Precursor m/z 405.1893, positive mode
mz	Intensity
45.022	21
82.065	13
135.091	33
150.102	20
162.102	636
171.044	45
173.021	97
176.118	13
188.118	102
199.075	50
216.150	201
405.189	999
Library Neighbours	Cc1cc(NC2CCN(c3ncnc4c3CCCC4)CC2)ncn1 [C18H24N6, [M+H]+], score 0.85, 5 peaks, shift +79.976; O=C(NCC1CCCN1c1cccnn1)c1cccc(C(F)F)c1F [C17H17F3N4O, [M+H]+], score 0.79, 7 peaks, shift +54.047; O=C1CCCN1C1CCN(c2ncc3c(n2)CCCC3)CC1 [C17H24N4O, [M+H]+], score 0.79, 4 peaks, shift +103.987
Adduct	[M+H]+
Candidate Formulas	C21H23F3N4O (-0.9 ppm), C24H22F2N4 (+1.9 ppm), C14H20F4N10 (+2.9 ppm); 56 CHNOPSFCl formulas within 5 ppm
Formula	C21H23F3N4O
Precursor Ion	C21H24F3N4O+
Fragments	216.150 C13H18N3+, 188.118 C11H14N3+, 173.021 C8H4F3O+, 162.102 C9H12N3+, 135.091 C8H11N2+
Groups	amide, benzene ring, piperidine, trifluoromethyl
Smiles	C1CN(c2cc3c(nn2)CCCC3)CCC1NC(=O)c1cccc(C(F)(F)F)c1
Instrument	Orbitrap ID-X
Collision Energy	NCE 20/60 merged
